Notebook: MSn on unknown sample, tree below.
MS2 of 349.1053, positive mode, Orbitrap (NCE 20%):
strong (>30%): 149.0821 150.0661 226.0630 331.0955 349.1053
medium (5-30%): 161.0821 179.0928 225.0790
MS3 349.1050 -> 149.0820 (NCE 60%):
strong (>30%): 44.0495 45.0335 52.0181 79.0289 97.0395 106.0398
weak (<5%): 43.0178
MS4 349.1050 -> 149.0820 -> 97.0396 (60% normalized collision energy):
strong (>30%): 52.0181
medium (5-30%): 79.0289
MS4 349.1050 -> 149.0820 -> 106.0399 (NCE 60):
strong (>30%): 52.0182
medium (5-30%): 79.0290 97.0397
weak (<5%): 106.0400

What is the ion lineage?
C16H18ClN4O3+ -(C9H9ClO3)-> C7H9N4+ -(C2H5N)-> C5H4N3+
Q: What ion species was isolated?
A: [M+H]+
Q: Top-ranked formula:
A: C16H17ClN4O3
Q: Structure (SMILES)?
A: Cc1cc(OCC(=O)NCCNC(=O)c2cnccn2)ccc1Cl
Q: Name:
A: N-(2-{[(4-chloro-3-methylphenoxy)acetyl]amino}ethyl)pyrazine-2-carboxamide
